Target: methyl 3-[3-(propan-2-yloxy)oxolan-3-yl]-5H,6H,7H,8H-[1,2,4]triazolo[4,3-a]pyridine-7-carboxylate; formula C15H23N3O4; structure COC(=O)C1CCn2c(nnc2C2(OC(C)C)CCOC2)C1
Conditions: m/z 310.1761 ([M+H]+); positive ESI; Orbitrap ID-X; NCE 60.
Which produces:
Product m/z,RA,assignment
59.0489,12,C3H7O+
69.0332,9,C4H5O+
87.0436,21,C4H7O2+
95.0599,15,
122.0709,100,C6H8N3+
162.1020,19,C9H12N3+
182.0921,65,C8H12N3O2+
